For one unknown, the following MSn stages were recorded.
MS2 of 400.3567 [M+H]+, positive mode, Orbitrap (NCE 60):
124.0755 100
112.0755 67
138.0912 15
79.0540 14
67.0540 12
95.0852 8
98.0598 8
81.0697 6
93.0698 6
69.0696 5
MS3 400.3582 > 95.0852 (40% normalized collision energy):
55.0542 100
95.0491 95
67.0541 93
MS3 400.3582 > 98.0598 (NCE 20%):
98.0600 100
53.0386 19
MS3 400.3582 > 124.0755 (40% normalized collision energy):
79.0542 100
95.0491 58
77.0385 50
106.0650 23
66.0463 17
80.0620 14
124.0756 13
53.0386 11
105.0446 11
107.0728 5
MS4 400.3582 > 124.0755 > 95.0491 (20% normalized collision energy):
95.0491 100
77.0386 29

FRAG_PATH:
C27H46NO+ -(C20H35NO)-> C7H11+
C27H46NO+ -(C22H38)-> C5H8NO+
C27H46NO+ -(C20H36)-> C7H10NO+ -(CH3N)-> C6H7O+
FORMULA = C27H45NO
NAME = Olesoxime
SMILES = CC(C)CCCC(C)C1CCC2C3CCC4=CC(=NO)CCC4(C)C3CCC12C
